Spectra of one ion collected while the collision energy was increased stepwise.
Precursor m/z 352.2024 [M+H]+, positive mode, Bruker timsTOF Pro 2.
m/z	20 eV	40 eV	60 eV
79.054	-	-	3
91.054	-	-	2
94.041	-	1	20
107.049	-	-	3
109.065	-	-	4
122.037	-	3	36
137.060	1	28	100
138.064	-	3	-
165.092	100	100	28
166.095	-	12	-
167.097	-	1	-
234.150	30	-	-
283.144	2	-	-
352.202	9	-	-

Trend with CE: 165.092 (C10H13O2+) dominant early, 137.060 (C8H9O2+) dominant late.
For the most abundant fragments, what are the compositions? 234.150 C14H20NO2+, 165.092 C10H13O2+, 137.060 C8H9O2+
Q: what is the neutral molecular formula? C21H25N3O2
Elucidated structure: CCOc1cc(CN2CCCC2c2nc3ccccc3[nH]2)ccc1OC
